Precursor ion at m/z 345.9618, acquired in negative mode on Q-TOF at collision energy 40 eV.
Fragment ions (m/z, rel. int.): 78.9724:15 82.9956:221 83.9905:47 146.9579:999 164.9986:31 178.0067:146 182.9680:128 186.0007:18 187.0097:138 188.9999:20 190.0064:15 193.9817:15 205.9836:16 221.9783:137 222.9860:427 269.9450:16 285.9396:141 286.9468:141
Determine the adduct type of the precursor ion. [M-H]-
Neutral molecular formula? C12H10ClNO5S2
Assigned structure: COc1ccc(Cl)c(C(=O)O)c1NS(=O)(=O)c1ccsc1
Q: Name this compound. 6-chloro-3-methoxy-2-(thiophene-3-sulfonamido)benzoic acid
